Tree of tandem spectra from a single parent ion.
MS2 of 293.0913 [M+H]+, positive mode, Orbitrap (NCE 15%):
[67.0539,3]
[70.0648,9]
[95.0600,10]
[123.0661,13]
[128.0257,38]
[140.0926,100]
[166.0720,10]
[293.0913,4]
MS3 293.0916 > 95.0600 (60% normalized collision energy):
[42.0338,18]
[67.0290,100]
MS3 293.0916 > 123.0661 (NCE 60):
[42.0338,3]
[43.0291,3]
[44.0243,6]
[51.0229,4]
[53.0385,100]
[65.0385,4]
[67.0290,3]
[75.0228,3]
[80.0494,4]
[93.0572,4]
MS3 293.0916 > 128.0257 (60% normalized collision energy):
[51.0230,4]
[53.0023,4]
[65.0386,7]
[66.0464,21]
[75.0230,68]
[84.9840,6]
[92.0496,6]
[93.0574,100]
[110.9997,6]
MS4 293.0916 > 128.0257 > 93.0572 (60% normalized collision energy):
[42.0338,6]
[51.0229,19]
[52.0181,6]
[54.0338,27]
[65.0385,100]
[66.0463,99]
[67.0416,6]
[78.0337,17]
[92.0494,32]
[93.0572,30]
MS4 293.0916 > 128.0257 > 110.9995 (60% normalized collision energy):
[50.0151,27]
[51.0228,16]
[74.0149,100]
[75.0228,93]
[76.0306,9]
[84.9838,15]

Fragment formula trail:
C12H14ClN6O+ -(C7H7ClN4O)-> C5H7N2+
C12H14ClN6O+ -(C7H7ClN2O)-> C5H7N4+
C12H14ClN6O+ -(C6H7N5O)-> C6H7ClN+ -(Cl)-> C6H7N+
C12H14ClN6O+ -(C6H7N5O)-> C6H7ClN+ -(H3N)-> C6H4Cl+
{"formula": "C12H13ClN6O", "smiles": "O=C(Nc1cccc(Cl)c1)NC1(c2nn[nH]n2)CCC1"}
